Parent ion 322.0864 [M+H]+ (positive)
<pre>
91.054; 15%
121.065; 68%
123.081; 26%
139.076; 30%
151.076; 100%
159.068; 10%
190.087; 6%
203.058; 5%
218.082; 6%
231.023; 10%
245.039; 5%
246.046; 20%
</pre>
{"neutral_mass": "321.0783", "candidate_formulas": "C8H21Cl2N5O2S (-0.6 ppm), C10H22F2NO2PS2 (-2.0 ppm), C14H15N3O4S (+2.5 ppm), C11H19ClF3NO2S (+4.4 ppm); 38 CHNOPSFCl formulas within 5 ppm", "formula": "C14H15N3O4S", "rdbe": "9", "class": "Pyrimidines and pyrimidine derivatives", "smiles": "COc1ccc(OC)c(-c2cc(=O)[nH]c(=S)n2CC(N)=O)c1", "instrument": "Orbitrap ID-X", "collision_energy": "NCE 60%"}
